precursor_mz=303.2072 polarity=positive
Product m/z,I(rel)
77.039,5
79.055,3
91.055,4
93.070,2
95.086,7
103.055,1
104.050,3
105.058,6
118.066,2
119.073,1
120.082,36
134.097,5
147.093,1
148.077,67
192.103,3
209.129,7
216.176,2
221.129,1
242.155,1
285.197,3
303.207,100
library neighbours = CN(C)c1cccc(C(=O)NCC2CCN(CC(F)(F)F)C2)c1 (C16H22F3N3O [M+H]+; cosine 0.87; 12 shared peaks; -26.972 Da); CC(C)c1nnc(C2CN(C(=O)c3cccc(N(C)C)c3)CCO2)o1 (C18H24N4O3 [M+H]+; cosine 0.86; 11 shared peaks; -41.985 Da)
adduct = [M+H]+
formula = C18H26N2O2
fragments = 148.077 C9H10NO+; 120.082 C8H10N+; 95.086 C7H11+
rdbe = 7
smiles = CN(C)c1cccc(C(=O)N2CCOC3(CCCCC3)C2)c1
instrument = Bruker timsTOF Pro 2
collision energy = stepped 20/40/60 eV
ccs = 174.9
